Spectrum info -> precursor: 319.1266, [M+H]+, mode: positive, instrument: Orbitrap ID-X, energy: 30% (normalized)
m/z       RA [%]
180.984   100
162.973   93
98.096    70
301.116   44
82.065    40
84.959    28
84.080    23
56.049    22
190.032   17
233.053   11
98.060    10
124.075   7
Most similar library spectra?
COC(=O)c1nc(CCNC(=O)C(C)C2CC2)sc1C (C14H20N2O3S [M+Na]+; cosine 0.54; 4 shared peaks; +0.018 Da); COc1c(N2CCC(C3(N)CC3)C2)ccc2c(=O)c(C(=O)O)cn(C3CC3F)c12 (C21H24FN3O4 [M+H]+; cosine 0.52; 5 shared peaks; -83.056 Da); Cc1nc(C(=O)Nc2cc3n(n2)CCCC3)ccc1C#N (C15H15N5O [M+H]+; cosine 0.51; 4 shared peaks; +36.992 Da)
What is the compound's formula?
C14H17F3N2O3
Parent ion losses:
H2O (water) to 301.116
Elucidated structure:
CC1(O)CCN(C(=O)Nc2ccc(OC(F)(F)F)cc2)CC1
